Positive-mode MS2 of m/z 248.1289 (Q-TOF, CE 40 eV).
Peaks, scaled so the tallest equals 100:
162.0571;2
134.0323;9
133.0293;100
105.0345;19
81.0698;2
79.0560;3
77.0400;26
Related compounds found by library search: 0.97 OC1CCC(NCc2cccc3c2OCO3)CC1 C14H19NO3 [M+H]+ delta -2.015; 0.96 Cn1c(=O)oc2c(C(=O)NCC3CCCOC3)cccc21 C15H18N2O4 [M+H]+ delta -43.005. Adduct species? [M+H]+. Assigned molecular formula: C14H17NO3. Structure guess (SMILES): C=C1CCN(C(=O)c2ccc(O)c(CO)c2)CC1.
